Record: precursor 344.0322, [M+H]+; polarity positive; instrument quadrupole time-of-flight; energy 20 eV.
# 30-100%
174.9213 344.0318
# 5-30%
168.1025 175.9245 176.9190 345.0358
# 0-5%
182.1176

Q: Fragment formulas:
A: 174.9213 C5H4BrS+, 168.1025 C9H14NO2+
Q: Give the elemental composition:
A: C14H18BrNO2S
Q: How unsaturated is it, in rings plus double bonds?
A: 6
Q: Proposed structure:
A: O=C(O)C1CC2CCCCC2N1Cc1sccc1Br
Q: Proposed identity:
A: 1-[(3-bromothiophen-2-yl)methyl]-octahydro-1H-indole-2-carboxylic acid
